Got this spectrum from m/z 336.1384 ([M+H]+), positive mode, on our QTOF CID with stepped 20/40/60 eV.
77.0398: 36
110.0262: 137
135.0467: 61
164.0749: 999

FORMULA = C16H21N3O3S
PRECURSOR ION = C16H22N3O3S+
FRAGMENTS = 164.0749 C6H14NO2S+; 135.0467 C5H11O2S+; 77.0398 C6H5+
SMILES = CC1CCS(=O)(=O)CCN1C(=O)NCCc1cccc(C#N)c1
